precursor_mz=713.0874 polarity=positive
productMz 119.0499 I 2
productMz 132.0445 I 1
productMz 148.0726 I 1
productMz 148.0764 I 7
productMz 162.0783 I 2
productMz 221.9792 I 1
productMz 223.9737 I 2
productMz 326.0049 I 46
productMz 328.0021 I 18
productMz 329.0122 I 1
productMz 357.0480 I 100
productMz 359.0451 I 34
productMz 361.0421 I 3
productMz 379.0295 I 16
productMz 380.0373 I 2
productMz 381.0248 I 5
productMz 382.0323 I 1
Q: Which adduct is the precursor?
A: [2M+H]+
Q: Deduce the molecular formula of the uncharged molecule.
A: C15H14ClFN2O3S
Q: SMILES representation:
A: CNC(=O)c1cccc(CNS(=O)(=O)c2cccc(Cl)c2F)c1
Q: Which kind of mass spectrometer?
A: Bruker timsTOF Pro 2
Q: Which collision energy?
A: 20/40/60 eV combined
Q: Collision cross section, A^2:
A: 245.5
